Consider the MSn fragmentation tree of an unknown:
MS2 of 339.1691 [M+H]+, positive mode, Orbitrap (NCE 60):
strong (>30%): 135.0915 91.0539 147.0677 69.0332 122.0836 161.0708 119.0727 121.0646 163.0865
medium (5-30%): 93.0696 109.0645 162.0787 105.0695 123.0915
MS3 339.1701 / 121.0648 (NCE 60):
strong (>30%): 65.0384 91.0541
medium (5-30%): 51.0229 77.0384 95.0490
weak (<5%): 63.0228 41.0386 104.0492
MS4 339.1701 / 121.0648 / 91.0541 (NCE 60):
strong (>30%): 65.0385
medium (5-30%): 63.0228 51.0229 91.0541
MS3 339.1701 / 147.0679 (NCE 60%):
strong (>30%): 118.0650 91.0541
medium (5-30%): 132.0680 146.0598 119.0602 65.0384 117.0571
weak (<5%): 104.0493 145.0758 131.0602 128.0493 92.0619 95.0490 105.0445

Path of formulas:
C20H23N2O3+, minus C12H14N2O2 gives C8H9O+, minus CH2O gives C7H7+
C20H23N2O3+, minus C11H14NO2 gives C9H9NO+
Which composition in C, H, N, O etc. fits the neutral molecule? C20H22N2O3. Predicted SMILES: Cc1ccc(NC(=O)COc2ccccc2C)cc1NC(=O)C1CC1. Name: N-(2-methyl-5-{[(2-methylphenoxy)acetyl]amino}phenyl)cyclopropanecarboxamide.
